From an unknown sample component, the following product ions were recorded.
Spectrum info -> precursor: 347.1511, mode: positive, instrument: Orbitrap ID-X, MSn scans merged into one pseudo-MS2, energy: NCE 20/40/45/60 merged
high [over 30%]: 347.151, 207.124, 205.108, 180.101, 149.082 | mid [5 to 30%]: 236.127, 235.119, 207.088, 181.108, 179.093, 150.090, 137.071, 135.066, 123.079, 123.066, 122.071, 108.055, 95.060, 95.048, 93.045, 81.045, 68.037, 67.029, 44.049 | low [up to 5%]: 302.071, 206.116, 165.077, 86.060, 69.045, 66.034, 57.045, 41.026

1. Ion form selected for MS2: [M+H]+
2. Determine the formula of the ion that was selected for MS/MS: C17H20FN4O3+
3. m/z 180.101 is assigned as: C8H12N4O+
4. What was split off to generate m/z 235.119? C6H5FO
5. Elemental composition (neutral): C17H19FN4O3
6. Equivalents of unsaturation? 10
7. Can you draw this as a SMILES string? CC(Oc1ccc(F)cc1)C(=O)Nc1cc(N2CCOCC2)ncn1
